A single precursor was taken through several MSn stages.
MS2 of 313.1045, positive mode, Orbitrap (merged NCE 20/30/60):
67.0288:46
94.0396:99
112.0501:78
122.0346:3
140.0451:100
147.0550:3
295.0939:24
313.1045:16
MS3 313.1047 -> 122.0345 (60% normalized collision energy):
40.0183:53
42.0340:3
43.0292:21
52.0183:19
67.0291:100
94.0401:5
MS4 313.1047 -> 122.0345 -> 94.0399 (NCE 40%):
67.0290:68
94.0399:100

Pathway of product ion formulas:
C14H13N6O3+ -(C9H9N3O2)-> C5H4N3O+ -(CO)-> C4H4N3+
ADDUCT	[M+H]+
FORMULA	C14H12N6O3
SMILES	Nc1nccnc1C(=O)Nc1cccc(N2C(=O)CNC2=O)c1
